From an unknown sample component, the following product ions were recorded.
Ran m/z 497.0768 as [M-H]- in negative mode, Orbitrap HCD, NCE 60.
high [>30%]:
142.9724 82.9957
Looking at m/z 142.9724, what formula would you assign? C6H4ClS-
Predicted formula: C25H23ClN2O3S2
Number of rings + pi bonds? 15
Canonical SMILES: O=C1CC(c2ccc(N3CCOCC3)cc2)(c2ccsc2)NC(=O)C1Sc1ccccc1Cl
